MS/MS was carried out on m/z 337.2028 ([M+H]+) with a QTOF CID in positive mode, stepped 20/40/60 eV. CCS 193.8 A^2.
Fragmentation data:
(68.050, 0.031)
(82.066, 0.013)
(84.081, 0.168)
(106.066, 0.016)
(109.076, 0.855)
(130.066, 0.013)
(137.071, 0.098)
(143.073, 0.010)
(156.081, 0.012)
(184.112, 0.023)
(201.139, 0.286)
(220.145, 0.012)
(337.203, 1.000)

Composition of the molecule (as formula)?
C20H24N4O
Record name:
2-(3,5-dimethyl-1H-pyrazol-4-yl)-1-[4-(1H-indol-3-yl)piperidin-1-yl]ethan-1-one
Annotation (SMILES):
Cc1n[nH]c(C)c1CC(=O)N1CCC(c2c[nH]c3ccccc23)CC1
